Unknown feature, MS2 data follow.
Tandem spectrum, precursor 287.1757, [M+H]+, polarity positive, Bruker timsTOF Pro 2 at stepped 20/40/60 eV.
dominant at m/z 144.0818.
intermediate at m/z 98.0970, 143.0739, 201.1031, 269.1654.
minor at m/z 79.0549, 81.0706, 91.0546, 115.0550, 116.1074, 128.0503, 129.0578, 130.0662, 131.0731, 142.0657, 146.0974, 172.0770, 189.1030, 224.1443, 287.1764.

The [M+H]+ assignment implies a neutral mass of 287.1757 - 1.0073 = 286.1684 Da.
Of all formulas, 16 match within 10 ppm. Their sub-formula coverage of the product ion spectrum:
C8H24FN6O2P +0.6 ppm, 89%
C17H22N2O2 +1.0 ppm, 100%
C7H20F2N8O2 +2.4 ppm, 36%
C10H19FN8O +6.4 ppm, 39%
Selected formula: C17H22N2O2 (error +1.0 ppm, RDBE 8).
Product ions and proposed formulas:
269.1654 C17H21N2O+, loss of water (H2O)
201.1031 C12H13N2O+, loss of C5H10O
144.0818 C10H10N+, loss of C7H13NO2
143.0739 C10H9N+, loss of C7H14NO2
115.0550 C9H7+, loss of C8H16N2O2
98.0970 C6H12N+, loss of C11H11NO2
81.0706 C6H9+, loss of C11H14N2O2
Matched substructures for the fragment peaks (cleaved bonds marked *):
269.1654 *C1CCCC1CNC(=O)Cc1c[nH]c2cccc(C)c12
201.1031 *CNC(=O)Cc1c[nH]c2cccc(C)c12
144.0818 *Cc1c[nH]c2cccc(C)c12
143.0739 *Cc1c[nH]c2cccc(C)c12
With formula C17H22N2O2, the structure that explains the spectrum is Cc1cccc2[nH]cc(CC(=O)NCC3CCCC3O)c12.
